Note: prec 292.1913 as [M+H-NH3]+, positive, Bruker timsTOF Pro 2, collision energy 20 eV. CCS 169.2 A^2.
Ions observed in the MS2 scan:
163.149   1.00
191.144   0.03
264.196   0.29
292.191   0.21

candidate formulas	C14H29FN2O4 (-1.8 ppm), C17H28N2O3 (+1.9 ppm), C15H30F2N2S (+2.6 ppm), C14H32N2O3S (-9.1 ppm); 15 CHNOPSFCl formulas within 10 ppm
formula	C17H28N2O3
precursor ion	C17H26NO3+
fragments	264.196 C16H26NO2+, 191.144 C13H19O+, 163.149 C12H19+
smiles	COCC(NC(=O)C12CC3CC(C)(CC(C)(C3)C1)C2)C(N)=O
